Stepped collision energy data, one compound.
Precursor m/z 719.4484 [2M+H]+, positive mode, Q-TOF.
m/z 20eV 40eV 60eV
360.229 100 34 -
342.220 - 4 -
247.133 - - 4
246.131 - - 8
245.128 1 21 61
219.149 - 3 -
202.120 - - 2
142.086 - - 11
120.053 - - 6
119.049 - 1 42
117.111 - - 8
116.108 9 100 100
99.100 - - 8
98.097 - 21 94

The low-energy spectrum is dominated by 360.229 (C20H30N3O3+), the high-energy spectrum by 116.108 (C6H14NO+).
Q: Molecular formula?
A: C20H29N3O3
Q: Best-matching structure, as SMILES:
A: Cc1ccc(C(=O)N2CCC(NC(=O)N3CCCC(C)(O)C3)CC2)cc1
